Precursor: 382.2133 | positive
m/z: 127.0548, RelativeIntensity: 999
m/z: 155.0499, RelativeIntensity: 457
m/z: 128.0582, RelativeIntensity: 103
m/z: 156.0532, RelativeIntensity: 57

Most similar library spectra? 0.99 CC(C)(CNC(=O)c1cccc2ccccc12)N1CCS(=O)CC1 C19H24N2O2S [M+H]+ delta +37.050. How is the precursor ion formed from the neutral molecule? [M+H]+. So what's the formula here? C22H27N3O3. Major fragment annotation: 155.0499 C11H7O+; 127.0548 C10H7+. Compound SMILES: c1ccc2ccccc2c1C(=O)N1CCN(C(=O)NC(C)C2CCCO2)CC1. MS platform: Bruker timsTOF Pro 2. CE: 60 eV. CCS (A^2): 196.8.
